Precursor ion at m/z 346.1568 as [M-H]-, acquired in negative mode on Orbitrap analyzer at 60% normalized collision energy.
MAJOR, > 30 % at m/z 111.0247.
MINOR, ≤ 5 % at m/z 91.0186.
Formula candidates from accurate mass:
C18H22FN3O3 (-1.3 ppm), C9H24F2N7O3P (-1.6 ppm), C11H22FN9OS (-3.3 ppm), C13H25N5O4S (+3.9 ppm); 25 CHNOPSFCl formulas within 5 ppm
Formula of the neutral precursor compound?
C18H22FN3O3
Notes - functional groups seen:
amide, alcohol, benzene ring, imidazole, aryl fluoride
Compound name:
rac-3-(2-fluorophenoxy)-N-[(1R,2R)-2-hydroxy-4-[(1H-imidazol-1-yl)methyl]cyclopentyl]propanamide
Structure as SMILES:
C1(Cn2ccnc2)CC(O)C(NC(=O)CCOc2ccccc2F)C1
